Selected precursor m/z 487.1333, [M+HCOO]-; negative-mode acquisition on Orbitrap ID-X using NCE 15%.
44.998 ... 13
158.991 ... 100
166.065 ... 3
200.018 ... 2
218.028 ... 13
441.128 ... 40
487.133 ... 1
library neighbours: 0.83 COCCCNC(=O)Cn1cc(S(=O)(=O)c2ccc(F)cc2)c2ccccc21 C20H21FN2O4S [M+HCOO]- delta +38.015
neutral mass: 442.1363
formula: C23H23FN2O4S
neutral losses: CH2O2 (formic acid from the adduct) to 441.128
groups: alcohol; sulfonamide; benzene ring; indole; aryl fluoride
smiles: O=S(=O)(c1ccc(F)cc1)N(CCO)CC(O)Cn1c2ccccc2c2ccccc21
